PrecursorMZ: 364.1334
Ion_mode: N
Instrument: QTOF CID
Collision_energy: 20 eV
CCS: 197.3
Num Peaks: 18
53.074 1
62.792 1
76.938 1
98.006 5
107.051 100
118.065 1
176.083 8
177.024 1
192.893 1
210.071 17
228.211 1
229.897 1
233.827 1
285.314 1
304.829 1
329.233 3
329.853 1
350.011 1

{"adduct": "[M+HCOO]-", "candidate_formulas": "C16H21N3O2S (-0.8 ppm), C16H18F5N (-2.3 ppm), C12H17N9S (+7.6 ppm), C10H23F2N3O4S (-7.9 ppm); 43 CHNOPSFCl formulas within 10 ppm", "formula": "C16H21N3O2S", "fragments": "210.071 C9H12N3OS-; 107.051 C7H7O-; 98.006 C4H4NS-", "groups": "urea; benzene ring; thiazole", "smiles": "Cc1ccc(OCC(C)NC(=O)NCc2nc(C)cs2)cc1", "name": "3-[(4-methyl-1,3-thiazol-2-yl)methyl]-1-[1-(4-methylphenoxy)propan-2-yl]urea"}
